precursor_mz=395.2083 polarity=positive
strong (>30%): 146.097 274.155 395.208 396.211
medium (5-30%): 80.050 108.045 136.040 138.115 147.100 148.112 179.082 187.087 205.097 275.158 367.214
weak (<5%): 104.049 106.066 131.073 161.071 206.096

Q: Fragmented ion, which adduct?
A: [M+H]+
Q: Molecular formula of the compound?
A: C22H26N4O3
Q: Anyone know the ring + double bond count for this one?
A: 12
Q: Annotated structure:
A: Cn1ccc(C(=O)N2CCN(C3CCCN(c4ccccc4)C3=O)CC2)cc1=O
Q: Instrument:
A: Bruker timsTOF Pro 2
Q: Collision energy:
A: stepped 20/40/60 eV
Q: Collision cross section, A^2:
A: 205.9
